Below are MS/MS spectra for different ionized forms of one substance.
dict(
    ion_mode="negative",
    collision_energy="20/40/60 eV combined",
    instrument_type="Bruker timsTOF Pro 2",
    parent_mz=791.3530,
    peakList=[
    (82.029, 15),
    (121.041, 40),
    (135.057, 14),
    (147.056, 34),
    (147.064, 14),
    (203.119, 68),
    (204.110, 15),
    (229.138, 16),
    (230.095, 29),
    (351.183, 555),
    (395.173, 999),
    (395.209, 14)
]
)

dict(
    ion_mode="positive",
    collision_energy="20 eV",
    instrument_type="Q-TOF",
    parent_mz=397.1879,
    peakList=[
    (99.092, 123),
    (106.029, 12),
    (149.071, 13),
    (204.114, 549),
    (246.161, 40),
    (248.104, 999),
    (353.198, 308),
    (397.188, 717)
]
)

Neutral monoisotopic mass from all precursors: 396.1801 from 791.3530 as [2M-H]-, 396.1806 from 397.1879 as [M+H]+.
Predicted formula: C21H24N4O4. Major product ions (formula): from the [2M-H]- precursor, 395.173 C21H23N4O4-; 351.183 C20H23N4O2-; 203.119 C12H15N2O-; 147.056 C8H7N2O-; 121.041 C6H5N2O-. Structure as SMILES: CCc1ccccc1NC(=O)CN1CCN(C(=O)c2ccc(C(=O)O)nc2)CC1.
